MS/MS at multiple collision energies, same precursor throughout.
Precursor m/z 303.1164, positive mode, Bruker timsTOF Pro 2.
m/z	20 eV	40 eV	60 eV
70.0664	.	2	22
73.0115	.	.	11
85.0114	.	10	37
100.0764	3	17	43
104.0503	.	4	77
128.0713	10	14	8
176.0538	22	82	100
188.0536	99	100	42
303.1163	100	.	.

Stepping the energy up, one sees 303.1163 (C16H19N2O2S+) lose its lead to 176.0538 (C10H10NS+).
adduct: [M+H]+
fragments: 188.0536 C11H10NS+; 176.0538 C10H10NS+; 128.0713 C6H10NO2+; 100.0764 C5H10NO+; 70.0664 C4H8N+
formula: C16H18N2O2S
smiles: Cc1nc(-c2ccccc2)sc1CN1CCCC1C(=O)O
